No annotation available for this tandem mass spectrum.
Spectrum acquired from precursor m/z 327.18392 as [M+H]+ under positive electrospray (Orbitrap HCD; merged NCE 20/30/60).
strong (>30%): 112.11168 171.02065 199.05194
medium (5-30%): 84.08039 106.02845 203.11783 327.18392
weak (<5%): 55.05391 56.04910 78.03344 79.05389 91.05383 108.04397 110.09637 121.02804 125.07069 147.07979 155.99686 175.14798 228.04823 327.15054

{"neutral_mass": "326.1761", "precursor_ion": "C17H28ClN2O2+", "fragments": "199.05194 C10H12ClO2+; 171.02065 C8H8ClO2+; 112.11168 C7H14N+", "diagnostic_ions": "91.05383 = benzyl/tropylium", "formula": "C17H27ClN2O2", "rdbe": "5", "groups": "methoxy; secondary amine; tertiary amine; benzene ring; pyrrolidine; aryl chloride", "smiles": "CCOc1cc(CNCC2CCCN2CC)cc(Cl)c1OC"}
